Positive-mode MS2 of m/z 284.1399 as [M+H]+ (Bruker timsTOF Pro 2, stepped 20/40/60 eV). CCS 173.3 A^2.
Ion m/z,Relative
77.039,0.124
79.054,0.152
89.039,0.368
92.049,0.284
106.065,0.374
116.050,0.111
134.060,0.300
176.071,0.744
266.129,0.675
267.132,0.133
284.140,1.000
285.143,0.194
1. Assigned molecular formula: C16H17N3O2
2. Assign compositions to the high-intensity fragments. 266.129 C16H16N3O+; 176.071 C10H10NO2+; 106.065 C7H8N+
3. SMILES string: CC(=O)NCc1ccc(C(=O)Nc2ccc(C)cn2)cc1
4. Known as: 4-(acetamidomethyl)-N-(5-methylpyridin-2-yl)benzamide
